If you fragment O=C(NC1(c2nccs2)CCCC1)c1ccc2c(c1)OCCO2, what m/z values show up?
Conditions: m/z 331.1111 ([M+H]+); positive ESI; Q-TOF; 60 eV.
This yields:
BIG PEAKS, above 30% of base peak: 86.007 [C3H4NS+], 107.014 [C6H3O2+], 135.045 [C8H7O2+], 152.054 [C8H10NS+], 163.040 [C9H7O3+]
MID-SIZE PEAKS, 5-30%: 77.040 [C6H5+], 79.056, 98.007 [C4H4NS+], 124.022 [C6H6NS+], 137.029 [C7H7NS+], 137.061 [C8H9O2+], 150.038 [C8H8NS+]
Collision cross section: 177.3
